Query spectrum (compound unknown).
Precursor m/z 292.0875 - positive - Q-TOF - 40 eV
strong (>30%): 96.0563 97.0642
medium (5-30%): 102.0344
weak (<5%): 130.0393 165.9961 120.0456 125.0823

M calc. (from [M+H]+): 292.0875 - 1.0073 = 291.0802 Da
10 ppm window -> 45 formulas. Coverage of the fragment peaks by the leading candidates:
C7H8F3N9O -0.6 ppm, 99%
C12H13N5O2S +4.2 ppm, 100%
C9H9N9O3 -9.0 ppm, 99%
C9H9N9O3 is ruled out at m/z 165.9961, a fragment that C12H13N5O2S explains as C7H4NO2S+.
best_formula=C12H13N5O2S ppm_error=+4.2 rdbe=9
Main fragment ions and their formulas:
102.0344 C7H4N+, loss of C5H10N4O2S
96.0563 C4H6N3+, loss of C8H8N2O2S
Which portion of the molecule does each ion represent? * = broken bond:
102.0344 *c1cccc(C#N)c1
96.0563 *Cc1nc(C)n[nH]1
Answer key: 3-cyano-N-methyl-N-[(3-methyl-1H-1,2,4-triazol-5-yl)methyl]benzene-1-sulfonamide (C12H13N5O2S); SMILES Cc1n[nH]c(CN(C)S(=O)(=O)c2cccc(C#N)c2)n1
Positional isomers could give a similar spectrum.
